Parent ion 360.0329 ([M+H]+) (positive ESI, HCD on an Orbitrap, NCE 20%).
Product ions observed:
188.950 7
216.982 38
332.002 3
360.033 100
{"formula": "C14H15Cl2N3O2S", "smiles": "CCOc1c(Cl)cc(C(=O)Nc2nnc(C(C)C)s2)cc1Cl", "name": "3,5-dichloro-4-ethoxy-N-(5-isopropyl-1,3,4-thiadiazol-2-yl)benzamide"}
